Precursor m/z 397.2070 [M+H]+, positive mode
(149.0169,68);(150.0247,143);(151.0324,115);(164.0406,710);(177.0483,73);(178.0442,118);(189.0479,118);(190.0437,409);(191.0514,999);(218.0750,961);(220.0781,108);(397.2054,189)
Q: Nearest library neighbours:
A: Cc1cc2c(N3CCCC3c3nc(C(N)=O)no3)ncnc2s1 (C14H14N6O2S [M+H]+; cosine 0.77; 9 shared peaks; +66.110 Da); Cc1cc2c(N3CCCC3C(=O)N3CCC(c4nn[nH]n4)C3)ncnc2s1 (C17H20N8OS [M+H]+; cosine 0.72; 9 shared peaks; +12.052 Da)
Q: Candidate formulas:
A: C20H33N2O2PS (-0.8 ppm), C22H28N4OS (+3.4 ppm), C23H31ClF2O (-8.6 ppm); 81 CHNOPSFCl formulas within 10 ppm
Q: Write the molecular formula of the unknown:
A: C22H28N4OS
Q: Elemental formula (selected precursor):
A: C22H29N4OS+
Q: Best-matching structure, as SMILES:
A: Cc1cc2c(N3CCCC3C(=O)N3CC4C5CCC(C5)C4(C)C3)ncnc2s1
Q: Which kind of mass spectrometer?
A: Bruker timsTOF Pro 2
Q: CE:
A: 60 eV
Q: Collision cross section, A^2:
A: 196.0
